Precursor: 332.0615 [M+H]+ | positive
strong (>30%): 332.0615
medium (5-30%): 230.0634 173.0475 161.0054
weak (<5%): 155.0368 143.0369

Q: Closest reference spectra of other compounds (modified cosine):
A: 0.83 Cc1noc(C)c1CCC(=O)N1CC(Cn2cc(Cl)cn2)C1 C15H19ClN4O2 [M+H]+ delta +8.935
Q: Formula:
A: C16H14ClN3OS
Q: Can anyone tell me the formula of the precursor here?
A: C16H15ClN3OS+
Q: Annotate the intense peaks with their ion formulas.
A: 230.0634 C13H12NOS+, 161.0054 C9H5OS+
Q: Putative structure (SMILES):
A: O=C(c1cc2ccccc2s1)N1CC(Cn2cc(Cl)cn2)C1
Q: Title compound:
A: 1-{[1-(1-benzothiophene-2-carbonyl)azetidin-3-yl]methyl}-4-chloro-1H-pyrazole
Q: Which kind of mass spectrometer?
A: Orbitrap ID-X
Q: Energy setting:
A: 20% (normalized)
